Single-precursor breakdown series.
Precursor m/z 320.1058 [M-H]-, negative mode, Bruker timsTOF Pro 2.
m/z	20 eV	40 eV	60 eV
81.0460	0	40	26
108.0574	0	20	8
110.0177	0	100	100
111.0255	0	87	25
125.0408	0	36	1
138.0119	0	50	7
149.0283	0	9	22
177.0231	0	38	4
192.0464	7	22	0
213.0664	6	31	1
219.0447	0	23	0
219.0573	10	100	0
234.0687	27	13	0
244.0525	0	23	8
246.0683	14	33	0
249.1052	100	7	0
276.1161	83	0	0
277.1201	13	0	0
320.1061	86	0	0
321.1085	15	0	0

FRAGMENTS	276.1161 C14H15FN3O2-, 246.0683 C12H9FN3O2-, 244.0525 C12H7FN3O2-, 234.0687 C11H9FN3O2-, 219.0573 C11H8FN2O2-, 149.0283 C8H4FNO-, 125.0408 C7H6FO-, 111.0255 C6H4FO-
FORMULA	C15H16FN3O4
SMILES	O=C(O)C(C)(C)n1cc(NC(=O)c2ccc(OC)c(F)c2)cn1
NAME	2-[4-(3-fluoro-4-methoxybenzamido)-1H-pyrazol-1-yl]-2-methylpropanoic acid
